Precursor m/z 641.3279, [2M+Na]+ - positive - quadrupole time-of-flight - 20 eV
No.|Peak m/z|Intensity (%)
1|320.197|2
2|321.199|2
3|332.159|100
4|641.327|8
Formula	C15H23N3O4
Rdbe	6
